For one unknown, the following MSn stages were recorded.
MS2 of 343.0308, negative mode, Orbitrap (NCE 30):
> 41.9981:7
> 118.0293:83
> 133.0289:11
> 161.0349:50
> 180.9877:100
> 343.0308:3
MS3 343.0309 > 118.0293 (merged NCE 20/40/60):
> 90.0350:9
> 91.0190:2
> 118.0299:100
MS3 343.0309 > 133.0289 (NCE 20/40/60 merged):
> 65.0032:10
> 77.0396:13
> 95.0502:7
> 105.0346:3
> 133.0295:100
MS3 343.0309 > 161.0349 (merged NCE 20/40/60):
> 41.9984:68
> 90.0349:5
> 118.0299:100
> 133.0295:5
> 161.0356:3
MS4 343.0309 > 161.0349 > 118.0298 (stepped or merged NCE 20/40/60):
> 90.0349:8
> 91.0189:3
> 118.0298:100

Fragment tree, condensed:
C17H12ClN2O2S- -(C10H8ClNOS)-> C7H4NO-
C17H12ClN2O2S- -(C9H7ClS)-> C8H5N2O2- -(CHNO)-> C7H4NO-
{"adduct": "[M-H]-", "formula": "C17H13ClN2O2S", "smiles": "Cc1ccc2c(Cl)c(C(=O)NN=Cc3cccc(O)c3)sc2c1", "name": "3-chloro-N'-(3-hydroxybenzylidene)-6-methyl-1-benzothiophene-2-carbohydrazide"}
